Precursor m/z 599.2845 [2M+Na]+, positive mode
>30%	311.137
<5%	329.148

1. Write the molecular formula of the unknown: C16H20N2O3
2. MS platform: Bruker timsTOF Pro 2
3. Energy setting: 20 eV
4. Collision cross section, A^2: 234.1
